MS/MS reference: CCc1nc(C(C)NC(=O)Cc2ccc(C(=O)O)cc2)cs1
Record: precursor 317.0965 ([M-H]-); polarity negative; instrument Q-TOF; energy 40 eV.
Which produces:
strong (>30%): 109.0401 116.0497 138.0381 155.0647 184.0766
medium (5-30%): 91.0542 117.0331 121.0763 139.0345 141.0253 166.0208
weak (<5%): 105.0472 109.0747 109.0790 135.0459 136.0218 172.0770 181.0429 201.1048 258.0844
Collision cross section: 198.7
